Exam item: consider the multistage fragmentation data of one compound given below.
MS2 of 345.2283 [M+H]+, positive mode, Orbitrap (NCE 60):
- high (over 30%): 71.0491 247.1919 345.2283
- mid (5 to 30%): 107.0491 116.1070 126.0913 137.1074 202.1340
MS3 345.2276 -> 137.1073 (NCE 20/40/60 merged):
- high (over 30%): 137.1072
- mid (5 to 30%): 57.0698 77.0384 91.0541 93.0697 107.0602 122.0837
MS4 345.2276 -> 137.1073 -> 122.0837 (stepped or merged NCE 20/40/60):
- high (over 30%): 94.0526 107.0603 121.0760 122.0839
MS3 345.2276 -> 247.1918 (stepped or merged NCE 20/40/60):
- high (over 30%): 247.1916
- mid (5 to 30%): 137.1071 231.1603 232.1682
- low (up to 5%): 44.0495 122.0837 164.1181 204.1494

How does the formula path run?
C19H29N4O2+ -(C11H16N2O2)-> C8H13N2+ -(CH3)-> C7H10N2+
C19H29N4O2+ -(C5H6O2)-> C14H23N4+
1. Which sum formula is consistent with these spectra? C19H28N4O2
2. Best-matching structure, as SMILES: O=C(C1CCCO1)N1CC2CN(c3ccc(C(C)(C)C)nn3)CC2C1
